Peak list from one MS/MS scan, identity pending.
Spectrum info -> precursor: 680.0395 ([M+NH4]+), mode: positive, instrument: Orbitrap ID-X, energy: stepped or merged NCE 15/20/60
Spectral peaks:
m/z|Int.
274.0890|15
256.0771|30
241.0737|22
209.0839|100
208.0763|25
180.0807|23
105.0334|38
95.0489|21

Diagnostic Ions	105.0334 = benzoyl
Formula	C25H14BrF11N2O2
Groups	amide; benzene ring; trifluoromethyl; aryl fluoride; aryl bromide
Name	broflanilide
Smiles	CN(C(=O)c1ccccc1)c1cccc(C(=O)Nc2c(Br)cc(C(F)(C(F)(F)F)C(F)(F)F)cc2C(F)(F)F)c1F
